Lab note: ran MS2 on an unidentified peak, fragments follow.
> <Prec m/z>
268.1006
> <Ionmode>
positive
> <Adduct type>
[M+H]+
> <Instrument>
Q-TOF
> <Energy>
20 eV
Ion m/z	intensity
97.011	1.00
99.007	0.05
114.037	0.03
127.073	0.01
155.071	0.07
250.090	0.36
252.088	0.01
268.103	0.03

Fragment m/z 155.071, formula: C8H11O3+. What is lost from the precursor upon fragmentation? H2O (water) to 250.090. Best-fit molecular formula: C13H17NO3S. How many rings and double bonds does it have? 6. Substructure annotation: carboxylic acid; amide; thiophene. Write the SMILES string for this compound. C1C(C(=O)O)CCCC1C(=O)NCc1ccsc1.
